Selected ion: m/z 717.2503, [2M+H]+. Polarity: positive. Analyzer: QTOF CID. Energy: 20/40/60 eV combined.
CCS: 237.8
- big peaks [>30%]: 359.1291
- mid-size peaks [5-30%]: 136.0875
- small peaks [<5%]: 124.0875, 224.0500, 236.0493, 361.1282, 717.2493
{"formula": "C16H18N6O2S", "fragments": "136.0875 C7H10N3+; 124.0875 C6H10N3+", "name": "N-[(4-cyclopropyl-5-methyl-4H-1,2,4-triazol-3-yl)methyl]-6-methanesulfonylquinazolin-4-amine", "smiles": "Cc1nnc(CNc2ncnc3ccc(S(C)(=O)=O)cc23)n1C1CC1"}
